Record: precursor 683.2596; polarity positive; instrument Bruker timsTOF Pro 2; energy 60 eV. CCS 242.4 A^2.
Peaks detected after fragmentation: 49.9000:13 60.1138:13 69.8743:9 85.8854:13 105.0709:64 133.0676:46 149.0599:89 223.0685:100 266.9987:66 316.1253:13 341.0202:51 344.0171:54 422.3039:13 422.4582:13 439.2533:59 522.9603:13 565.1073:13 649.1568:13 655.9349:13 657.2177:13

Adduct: [2M+H]+
Formula: C19H19NO5
Smiles: CC1Oc2ccccc2OC1C(=O)NCCc1cccc(C(=O)O)c1
